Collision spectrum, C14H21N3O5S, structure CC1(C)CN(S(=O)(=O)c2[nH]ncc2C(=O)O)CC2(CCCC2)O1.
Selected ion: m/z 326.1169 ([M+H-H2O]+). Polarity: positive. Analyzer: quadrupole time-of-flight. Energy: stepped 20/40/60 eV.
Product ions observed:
81.0701:251[C6H9+] 109.0874:654[C7H11N+] 134.0967:590[C9H12N+] 135.1175:285[C10H15+] 150.1288:999[C10H16N+]
